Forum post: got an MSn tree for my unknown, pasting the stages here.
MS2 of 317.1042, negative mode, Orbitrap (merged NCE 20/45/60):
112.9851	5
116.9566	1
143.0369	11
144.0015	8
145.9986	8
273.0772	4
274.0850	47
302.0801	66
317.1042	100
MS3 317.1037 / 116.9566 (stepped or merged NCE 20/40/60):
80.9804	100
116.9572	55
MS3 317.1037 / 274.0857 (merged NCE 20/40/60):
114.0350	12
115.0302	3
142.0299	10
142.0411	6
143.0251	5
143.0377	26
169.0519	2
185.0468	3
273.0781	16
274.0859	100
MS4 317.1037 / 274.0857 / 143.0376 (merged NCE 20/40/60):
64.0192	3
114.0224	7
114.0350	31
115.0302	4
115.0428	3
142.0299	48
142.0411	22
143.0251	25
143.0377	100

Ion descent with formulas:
C18H13N4O2-, minus C2H3O gives C16H10N4O-
Q: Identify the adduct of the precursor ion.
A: [M-H]-
Q: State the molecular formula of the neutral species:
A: C18H14N4O2
Q: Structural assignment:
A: COc1cccc(-c2cc(=O)n3[nH]c(-c4ccccc4)nc3n2)c1
